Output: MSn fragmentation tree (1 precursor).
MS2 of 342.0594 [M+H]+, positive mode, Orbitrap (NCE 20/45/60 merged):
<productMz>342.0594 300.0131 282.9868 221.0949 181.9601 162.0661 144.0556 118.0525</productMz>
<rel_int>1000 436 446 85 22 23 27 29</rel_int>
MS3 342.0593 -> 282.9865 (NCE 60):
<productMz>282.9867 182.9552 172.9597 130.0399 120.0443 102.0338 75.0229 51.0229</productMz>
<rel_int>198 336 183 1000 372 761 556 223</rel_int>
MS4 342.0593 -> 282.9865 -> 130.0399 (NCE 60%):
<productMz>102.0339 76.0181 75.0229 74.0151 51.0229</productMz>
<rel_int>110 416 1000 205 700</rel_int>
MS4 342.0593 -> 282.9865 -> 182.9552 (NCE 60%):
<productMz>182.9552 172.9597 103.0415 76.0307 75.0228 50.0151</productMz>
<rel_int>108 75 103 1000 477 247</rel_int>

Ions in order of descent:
C17H17BrN3+ -(C3H9N)-> C14H8BrN2+
Provide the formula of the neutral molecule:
C17H16BrN3
Identify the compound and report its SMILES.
CC(C)Nc1nc(-c2ccc(Br)cc2)nc2ccccc12
